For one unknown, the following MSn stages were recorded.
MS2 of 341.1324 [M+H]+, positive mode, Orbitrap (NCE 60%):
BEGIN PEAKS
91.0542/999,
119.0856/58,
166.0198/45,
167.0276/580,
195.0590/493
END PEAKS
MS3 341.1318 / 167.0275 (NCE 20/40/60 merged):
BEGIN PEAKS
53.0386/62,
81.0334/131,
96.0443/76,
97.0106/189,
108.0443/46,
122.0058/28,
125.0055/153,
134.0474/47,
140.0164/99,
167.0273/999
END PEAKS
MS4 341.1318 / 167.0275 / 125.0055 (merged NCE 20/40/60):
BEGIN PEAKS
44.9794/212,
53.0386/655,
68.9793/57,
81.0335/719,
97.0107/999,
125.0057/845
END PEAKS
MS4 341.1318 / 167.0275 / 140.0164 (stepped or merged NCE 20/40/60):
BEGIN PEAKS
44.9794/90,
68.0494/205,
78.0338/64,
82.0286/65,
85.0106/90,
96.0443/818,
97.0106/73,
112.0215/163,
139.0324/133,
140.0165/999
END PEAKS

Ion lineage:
C19H21N2O2S+, minus C12H14O gives C7H7N2OS+, minus CH2N2 gives C6H5OS+
C19H21N2O2S+, minus C12H14O gives C7H7N2OS+, minus CHN gives C6H6NOS+
Q: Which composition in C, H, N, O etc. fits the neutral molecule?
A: C19H20N2O2S
Q: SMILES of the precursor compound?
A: CCOc1ccc2nc(NC(=O)C(CC)c3ccccc3)sc2c1
